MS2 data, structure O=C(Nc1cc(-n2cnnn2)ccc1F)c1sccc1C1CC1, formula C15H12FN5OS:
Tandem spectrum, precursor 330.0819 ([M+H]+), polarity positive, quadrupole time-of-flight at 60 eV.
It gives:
+++ (over 30%):
77.039 79.055 123.027
++ (5 to 30%):
97.011 105.046 108.025
+ (up to 5%):
96.024 121.011 122.018 132.056 137.007 151.022
